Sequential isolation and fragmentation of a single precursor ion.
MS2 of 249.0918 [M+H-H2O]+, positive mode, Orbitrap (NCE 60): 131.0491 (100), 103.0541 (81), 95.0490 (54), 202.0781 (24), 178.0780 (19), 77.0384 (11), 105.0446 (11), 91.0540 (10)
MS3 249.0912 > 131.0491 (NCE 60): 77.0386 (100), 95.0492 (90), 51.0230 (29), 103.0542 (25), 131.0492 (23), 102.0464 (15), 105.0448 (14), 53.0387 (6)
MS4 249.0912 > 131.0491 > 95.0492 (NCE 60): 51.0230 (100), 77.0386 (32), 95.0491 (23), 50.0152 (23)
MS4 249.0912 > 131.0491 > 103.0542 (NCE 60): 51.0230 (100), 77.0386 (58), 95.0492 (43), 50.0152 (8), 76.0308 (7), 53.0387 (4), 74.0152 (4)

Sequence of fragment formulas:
C17H13O2+ -(C8H6O)-> C9H7O+ -(C3)-> C6H7O+
C17H13O2+ -(C8H6O)-> C9H7O+ -(CO)-> C8H7+
What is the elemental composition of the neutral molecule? C17H14O3
Annotated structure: C(=O)(C=Cc1ccccc1O)C=Cc1ccccc1O
Exam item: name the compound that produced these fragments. 2-HBA
